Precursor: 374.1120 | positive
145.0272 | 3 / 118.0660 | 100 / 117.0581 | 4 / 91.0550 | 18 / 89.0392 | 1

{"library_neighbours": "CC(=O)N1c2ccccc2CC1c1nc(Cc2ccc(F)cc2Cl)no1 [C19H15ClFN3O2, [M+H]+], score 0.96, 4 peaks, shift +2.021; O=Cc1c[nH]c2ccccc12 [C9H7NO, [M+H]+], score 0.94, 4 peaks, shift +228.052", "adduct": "[M+H]+", "neutral_mass": "373.1038", "candidate_formulas": "C19H14F3N3O2 (+2.4 ppm), C14H15ClF3N7 (+4.7 ppm), C12H11F4N9O (+6.6 ppm); 119 CHNOPSFCl formulas within 10 ppm", "formula": "C19H14F3N3O2", "rdbe": "13", "smiles": "CC(=O)N1c2ccccc2CC1c1nc(C(F)(F)c2ccc(F)cc2)no1", "instrument": "Bruker timsTOF Pro 2", "collision_energy": "60 eV", "ccs": "183.2"}
